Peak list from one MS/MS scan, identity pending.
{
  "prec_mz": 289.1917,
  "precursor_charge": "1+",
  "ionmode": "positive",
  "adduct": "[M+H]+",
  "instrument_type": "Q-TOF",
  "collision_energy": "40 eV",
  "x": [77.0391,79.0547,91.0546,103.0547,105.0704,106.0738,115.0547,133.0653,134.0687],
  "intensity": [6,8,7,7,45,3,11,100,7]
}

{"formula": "C17H24N2O2", "smiles": "CCc1ccccc1C(=O)N1CCCC(CC(N)=O)CC1"}
